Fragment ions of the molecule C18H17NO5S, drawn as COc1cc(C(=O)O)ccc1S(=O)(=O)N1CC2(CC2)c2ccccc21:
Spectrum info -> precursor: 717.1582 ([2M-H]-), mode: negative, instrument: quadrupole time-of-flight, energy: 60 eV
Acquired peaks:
High [30-100%]: [170.0044, 314.0859]
Mid [5-30%]: [139.9933, 144.0815, 168.9962, 208.0434, 358.0758]
Low [0-5%]: [149.0241]
